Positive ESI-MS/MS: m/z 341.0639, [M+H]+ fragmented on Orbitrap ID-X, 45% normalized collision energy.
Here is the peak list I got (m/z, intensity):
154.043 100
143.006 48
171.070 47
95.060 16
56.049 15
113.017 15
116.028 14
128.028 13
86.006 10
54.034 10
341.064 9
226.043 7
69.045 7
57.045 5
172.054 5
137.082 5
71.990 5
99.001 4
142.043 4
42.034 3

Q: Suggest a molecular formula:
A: C14H14ClFN4OS
Q: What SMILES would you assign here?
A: N(C(=O)Cc1c(F)cccc1Cl)C1CN(c2nnc(C)s2)C1
